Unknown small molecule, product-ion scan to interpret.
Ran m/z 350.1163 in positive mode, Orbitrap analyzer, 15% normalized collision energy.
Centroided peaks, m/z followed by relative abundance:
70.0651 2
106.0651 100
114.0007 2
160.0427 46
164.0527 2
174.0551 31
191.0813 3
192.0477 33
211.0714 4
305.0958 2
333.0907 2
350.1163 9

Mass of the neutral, [M+H]+ basis: 350.1163 - 1.0073 = 349.1090 Da
Candidate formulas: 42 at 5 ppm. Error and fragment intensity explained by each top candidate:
C11H20ClN7O2S +0.7 ppm, 84%
C10H20N7O3PS +1.2 ppm, 96%
C16H19N3O4S -1.7 ppm, 100%
C15H22F2NO2PS +3.8 ppm, 97%
Discriminating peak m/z 191.0813: C16H19N3O4S explains as C10H11N2O2+; C15H22F2NO2PS has no candidate.
Highest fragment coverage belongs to C16H19N3O4S, which deviates by -1.7 ppm and has RDBE 9.
Assign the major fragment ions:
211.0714 C9H11N2O4+, loss of C7H9NS
192.0477 C10H10NOS+, loss of C6H10N2O3
174.0551 C10H8NO2+, loss of C6H12N2O2S
160.0427 C6H10NO2S+, loss of C10H10N2O2
106.0651 C7H8N+, loss of C9H12N2O4S
Here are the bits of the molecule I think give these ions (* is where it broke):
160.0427 *C1SC(C)(C)C(C(=O)O)N1*
106.0651 *C(N)c1ccccc1
Taken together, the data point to Ampicillin (C16H19N3O4S; CC1(C)SC2C(NC(=O)C(N)c3ccccc3)C(=O)N2C1C(=O)O).
Which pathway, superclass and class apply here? Amino acids and Peptides / β-lactams
